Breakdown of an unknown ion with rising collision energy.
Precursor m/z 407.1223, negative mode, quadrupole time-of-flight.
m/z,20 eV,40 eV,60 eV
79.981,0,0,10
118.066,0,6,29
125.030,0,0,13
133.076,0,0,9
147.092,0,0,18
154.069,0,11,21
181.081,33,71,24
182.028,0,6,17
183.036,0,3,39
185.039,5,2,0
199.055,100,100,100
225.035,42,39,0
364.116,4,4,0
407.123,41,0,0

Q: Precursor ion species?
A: [M-H]-
Q: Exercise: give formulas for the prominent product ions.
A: 199.055 C8H11N2O2S-; 182.028 C8H8NO2S-; 181.081 C9H13N2S-; 154.069 C8H12NS-; 147.092 C9H11N2-; 118.066 C8H8N-
Q: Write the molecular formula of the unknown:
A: C18H24N4O3S2
Q: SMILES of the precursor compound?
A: c1cc(S(N)(=O)=O)cc(C)c1CNC(=O)Nc1nc2c(s1)CC(CC)CC2
Q: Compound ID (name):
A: 3-(6-ethyl-4,5,6,7-tetrahydro-1,3-benzothiazol-2-yl)-1-[(2-methyl-4-sulfamoylphenyl)methyl]urea
